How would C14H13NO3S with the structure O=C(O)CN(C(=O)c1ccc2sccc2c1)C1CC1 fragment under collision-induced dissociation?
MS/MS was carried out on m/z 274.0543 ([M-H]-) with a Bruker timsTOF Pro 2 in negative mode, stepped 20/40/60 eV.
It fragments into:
m 5-30%: 96.0456, 190.0328, 212.0541
s above 30% of base peak: 133.0122, 175.0224, 228.0490, 230.0648, 274.0548
CCS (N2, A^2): 166.0
